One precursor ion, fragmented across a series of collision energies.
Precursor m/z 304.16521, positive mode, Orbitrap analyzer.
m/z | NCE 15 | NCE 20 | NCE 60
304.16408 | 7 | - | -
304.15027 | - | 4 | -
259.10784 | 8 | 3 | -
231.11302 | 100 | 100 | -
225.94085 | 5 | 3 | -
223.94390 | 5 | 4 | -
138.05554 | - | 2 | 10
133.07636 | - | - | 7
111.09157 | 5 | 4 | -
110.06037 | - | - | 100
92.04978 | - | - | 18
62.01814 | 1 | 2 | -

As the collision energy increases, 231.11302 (C13H15N2O2+) gives way to 110.06037 (C6H8NO+) as the dominant ion.
{"adduct": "[M+H]+", "fragments": "231.11302 C13H15N2O2+; 110.06037 C6H8NO+; 92.04978 C6H6N+", "formula": "C16H21N3O3", "smiles": "Cc1cccc(C(=O)N2C(C(=O)N(C)C)CC3OCCC32)n1"}
